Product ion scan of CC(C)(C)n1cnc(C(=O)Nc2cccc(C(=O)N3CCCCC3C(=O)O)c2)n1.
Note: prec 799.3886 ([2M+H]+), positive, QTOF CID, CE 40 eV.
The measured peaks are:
84.0814 49
215.0570 129
271.1196 543
298.1303 98
354.1930 167
382.1872 21
400.1983 999
Ion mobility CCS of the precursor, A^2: 287.1
